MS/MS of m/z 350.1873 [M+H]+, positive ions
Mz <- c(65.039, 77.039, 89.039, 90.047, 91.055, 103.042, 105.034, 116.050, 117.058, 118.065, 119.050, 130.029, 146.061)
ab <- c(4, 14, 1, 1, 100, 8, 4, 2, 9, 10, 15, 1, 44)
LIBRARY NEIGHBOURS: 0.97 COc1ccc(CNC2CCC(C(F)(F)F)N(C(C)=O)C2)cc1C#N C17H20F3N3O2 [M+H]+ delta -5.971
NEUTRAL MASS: 349.1790
CANDIDATE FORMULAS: C10H26ClF2N7O2 (-1.2 ppm), C13H25ClFN7O (+2.0 ppm), C21H23N3O2 (+2.9 ppm); 38 CHNOPSFCl formulas within 10 ppm
FORMULA: C21H23N3O2
FRAGMENTS: 146.061 C9H8NO+, 119.050 C8H7O+, 118.065 C8H8N+, 91.055 C7H7+, 77.039 C6H5+
DIAGNOSTIC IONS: 91.055 = benzyl/tropylium, 77.039 = phenyl
SMILES: COc1ccc(CNC2CCN(C(=O)Cc3ccccc3)C2)cc1C#N
INSTRUMENT: Bruker timsTOF Pro 2
COLLISION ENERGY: 60 eV
CCS: 181.6
